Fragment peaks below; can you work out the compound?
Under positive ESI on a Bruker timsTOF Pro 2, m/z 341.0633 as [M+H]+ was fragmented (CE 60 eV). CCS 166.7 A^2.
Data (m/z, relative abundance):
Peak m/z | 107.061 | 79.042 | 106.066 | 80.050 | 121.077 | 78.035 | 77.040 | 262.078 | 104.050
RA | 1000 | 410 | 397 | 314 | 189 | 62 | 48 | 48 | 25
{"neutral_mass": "340.0551", "precursor_ion": "C14H17N2O4S2+", "fragments": "107.061 C6H7N2+, 106.066 C7H8N+, 79.042 C5H5N+", "diagnostic_ions": "77.040 = phenyl", "formula": "C14H16N2O4S2", "rdbe": "8", "groups": "sulfonamide; benzene ring; pyridine", "smiles": "CC(NS(=O)(=O)c1ccc(S(C)(=O)=O)cc1)c1cccnc1"}
